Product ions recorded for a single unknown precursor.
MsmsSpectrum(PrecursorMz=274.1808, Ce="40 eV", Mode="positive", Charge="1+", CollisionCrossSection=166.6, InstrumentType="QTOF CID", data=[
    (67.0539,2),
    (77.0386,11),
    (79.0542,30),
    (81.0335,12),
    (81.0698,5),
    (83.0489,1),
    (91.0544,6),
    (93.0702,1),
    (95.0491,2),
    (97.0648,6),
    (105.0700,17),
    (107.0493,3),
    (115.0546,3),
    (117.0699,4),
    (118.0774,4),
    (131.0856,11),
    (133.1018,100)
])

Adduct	[M+H]+
Neutral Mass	273.1729
Precursor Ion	C17H24NO2+
Fragments	133.1018 C10H13+; 131.0856 C10H11+; 105.0700 C8H9+; 81.0335 C5H5O+; 79.0542 C6H7+
Diagnostic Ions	91.0544 = benzyl/tropylium; 77.0386 = phenyl
Formula	C17H23NO2
Rdbe	7
Groups	amide, benzene ring
Smiles	Cc1cc(C)cc(CCNC(=O)C2CC3CCC2O3)c1
Name	N-[2-(3,5-dimethylphenyl)ethyl]-7-oxabicyclo[2.2.1]heptane-2-carboxamide
